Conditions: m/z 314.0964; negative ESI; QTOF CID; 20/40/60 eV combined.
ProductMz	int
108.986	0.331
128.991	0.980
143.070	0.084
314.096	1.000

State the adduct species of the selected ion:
[M-H]-
Which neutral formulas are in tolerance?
C15H19ClFNO3 (-0.2 ppm), C16H17N3O2S (-1.5 ppm), C9H20ClFN5O2P (+3.0 ppm); 49 CHNOPSFCl formulas within 10 ppm
Which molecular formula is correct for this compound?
C15H19ClFNO3
Label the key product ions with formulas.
143.070 C7H11O3-, 128.991 C6H3ClF-
Propose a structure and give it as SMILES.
O=C(O)C(CNCc1ccc(Cl)cc1F)C1CCOCC1
